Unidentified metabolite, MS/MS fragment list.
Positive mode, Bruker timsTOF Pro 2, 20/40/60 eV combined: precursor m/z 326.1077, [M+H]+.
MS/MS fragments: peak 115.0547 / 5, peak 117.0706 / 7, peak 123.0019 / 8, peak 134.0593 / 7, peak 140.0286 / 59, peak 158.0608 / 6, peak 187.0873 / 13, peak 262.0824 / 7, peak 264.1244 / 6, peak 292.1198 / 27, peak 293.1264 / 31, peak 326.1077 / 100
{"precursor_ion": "C16H16N5OS+", "formula": "C16H15N5OS", "smiles": "Cc1c(-c2ccccc2)[nH]c(SCc2nccc(N)n2)nc1=O"}
